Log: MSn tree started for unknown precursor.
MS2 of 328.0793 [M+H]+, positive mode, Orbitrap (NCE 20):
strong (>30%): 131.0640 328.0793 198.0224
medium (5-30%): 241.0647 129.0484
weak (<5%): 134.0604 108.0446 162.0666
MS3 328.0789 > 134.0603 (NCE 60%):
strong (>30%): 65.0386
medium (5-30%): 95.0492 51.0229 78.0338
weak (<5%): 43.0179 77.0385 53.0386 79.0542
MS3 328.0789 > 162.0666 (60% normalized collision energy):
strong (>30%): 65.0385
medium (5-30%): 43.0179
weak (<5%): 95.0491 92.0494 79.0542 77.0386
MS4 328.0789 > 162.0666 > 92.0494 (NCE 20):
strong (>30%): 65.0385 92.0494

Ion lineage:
C13H18N3O3S2+ -(C5H10N2O2S2)-> C8H8NO+
Question: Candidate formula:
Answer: C13H17N3O3S2
Question: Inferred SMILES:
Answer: CCSC1=NCCN1S(=O)(=O)c1ccc(NC(C)=O)cc1
